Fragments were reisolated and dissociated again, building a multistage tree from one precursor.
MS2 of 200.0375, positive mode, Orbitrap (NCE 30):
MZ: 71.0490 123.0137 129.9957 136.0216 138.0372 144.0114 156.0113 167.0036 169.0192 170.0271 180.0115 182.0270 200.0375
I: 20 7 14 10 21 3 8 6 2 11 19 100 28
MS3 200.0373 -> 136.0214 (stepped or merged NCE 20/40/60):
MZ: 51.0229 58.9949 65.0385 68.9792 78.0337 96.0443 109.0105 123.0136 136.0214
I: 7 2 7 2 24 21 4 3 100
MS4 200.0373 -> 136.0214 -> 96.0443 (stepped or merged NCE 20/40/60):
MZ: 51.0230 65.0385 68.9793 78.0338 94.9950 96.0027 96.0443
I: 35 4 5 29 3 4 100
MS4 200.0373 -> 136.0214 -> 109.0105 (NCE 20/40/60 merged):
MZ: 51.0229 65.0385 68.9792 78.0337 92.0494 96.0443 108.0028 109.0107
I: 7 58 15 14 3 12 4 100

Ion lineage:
C8H10NO3S+ -(CH4O3)-> C7H6NS+ -(CHN)-> C6H5S+
Q: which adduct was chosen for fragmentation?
[M+H]+
Empirical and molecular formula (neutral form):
C8H9NO3S
Structure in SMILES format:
O=C(O)c1cnc(C2CCCO2)s1
Name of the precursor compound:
2-(oxolan-2-yl)-1,3-thiazole-5-carboxylic acid
